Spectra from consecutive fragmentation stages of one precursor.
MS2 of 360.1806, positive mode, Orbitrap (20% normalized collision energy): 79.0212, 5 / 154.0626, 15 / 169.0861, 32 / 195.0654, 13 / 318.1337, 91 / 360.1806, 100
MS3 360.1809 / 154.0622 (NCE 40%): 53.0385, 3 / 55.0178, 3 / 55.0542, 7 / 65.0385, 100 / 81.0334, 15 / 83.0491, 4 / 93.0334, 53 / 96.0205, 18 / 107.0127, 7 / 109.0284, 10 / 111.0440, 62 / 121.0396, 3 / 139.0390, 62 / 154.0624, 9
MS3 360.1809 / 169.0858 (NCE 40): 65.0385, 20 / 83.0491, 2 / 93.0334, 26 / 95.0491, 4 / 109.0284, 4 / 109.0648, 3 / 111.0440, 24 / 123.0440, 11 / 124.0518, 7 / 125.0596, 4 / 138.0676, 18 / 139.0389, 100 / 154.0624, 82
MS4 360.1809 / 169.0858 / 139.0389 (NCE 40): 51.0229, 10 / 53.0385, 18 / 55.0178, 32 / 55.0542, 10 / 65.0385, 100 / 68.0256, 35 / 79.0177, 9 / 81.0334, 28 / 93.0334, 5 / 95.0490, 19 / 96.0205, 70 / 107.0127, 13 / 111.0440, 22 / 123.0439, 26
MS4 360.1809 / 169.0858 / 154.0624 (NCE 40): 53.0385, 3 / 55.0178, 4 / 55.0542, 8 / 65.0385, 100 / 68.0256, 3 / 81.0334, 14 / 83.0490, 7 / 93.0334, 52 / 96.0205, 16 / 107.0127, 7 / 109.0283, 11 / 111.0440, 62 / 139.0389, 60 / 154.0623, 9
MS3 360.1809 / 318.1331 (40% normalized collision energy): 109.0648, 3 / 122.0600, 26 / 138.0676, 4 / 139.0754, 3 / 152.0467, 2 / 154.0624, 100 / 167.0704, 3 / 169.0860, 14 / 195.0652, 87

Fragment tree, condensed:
C20H26NO5+, minus C12H16NO2 gives C8H10O3+
C20H26NO5+, minus C11H13NO2 gives C9H13O3+, minus C2H6 gives C7H7O3+
C20H26NO5+, minus C11H13NO2 gives C9H13O3+, minus CH3 gives C8H10O3+
C20H26NO5+, minus C3H6 gives C17H20NO5+
Adduct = [M+H]+
Formula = C20H25NO5
Smiles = COc1cc(C(=O)Nc2cc(C)c(O)cc2C(C)C)cc(OC)c1OC
